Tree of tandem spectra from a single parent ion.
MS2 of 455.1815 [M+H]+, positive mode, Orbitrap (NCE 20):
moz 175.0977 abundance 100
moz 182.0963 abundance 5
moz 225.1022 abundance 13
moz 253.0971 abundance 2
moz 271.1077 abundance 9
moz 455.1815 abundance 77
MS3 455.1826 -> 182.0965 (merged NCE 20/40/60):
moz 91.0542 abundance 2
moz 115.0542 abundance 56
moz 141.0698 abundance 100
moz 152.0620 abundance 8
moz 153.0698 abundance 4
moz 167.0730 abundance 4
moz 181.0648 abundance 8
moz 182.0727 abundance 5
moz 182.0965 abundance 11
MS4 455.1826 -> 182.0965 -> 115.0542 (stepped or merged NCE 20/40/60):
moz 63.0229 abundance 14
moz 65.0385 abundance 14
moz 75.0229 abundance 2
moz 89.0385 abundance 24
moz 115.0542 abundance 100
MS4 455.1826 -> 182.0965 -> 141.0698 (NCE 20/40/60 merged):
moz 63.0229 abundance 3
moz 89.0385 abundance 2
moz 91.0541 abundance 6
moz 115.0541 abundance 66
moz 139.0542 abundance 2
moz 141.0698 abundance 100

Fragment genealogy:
C25H23N6O3+ -(C12H11N5O3)-> C13H12N+ -(C2H3N)-> C11H9+
Question: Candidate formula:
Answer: C25H22N6O3
Question: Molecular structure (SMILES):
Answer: Cc1nc(-c2ccc(NC(=O)CN3C(=O)NC(C)(c4ccc5ccccc5c4)C3=O)cc2)n[nH]1
